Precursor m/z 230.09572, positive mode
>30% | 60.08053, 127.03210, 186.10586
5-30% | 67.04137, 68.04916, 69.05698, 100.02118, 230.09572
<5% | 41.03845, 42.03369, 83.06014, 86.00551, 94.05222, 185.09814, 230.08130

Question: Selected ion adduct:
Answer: [M]+
Question: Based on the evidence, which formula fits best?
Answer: C9H16N3O2S+
Question: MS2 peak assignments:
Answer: 186.10586 C8H16N3S+; 127.03210 C5H7N2S+; 69.05698 C4H7N+; 68.04916 C4H6N+; 67.04137 C4H5N+; 60.08053 C3H10N+
Question: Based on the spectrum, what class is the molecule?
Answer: Carboxylic acids and derivatives / Amino acids, peptides, and analogues
Question: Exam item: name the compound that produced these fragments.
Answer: trimethyl-[(2S)-1-oxidanyl-1-oxidanylidene-3-(2-sulfanylidene-1,3-dihydroimidazol-4-yl)propan-2-yl]azanium
Question: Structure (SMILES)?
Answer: C[N+](C)(C)C(Cc1c[nH]c(=S)[nH]1)C(=O)O
Question: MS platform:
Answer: Orbitrap ID-X
Question: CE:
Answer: stepped or merged NCE 20/30/60
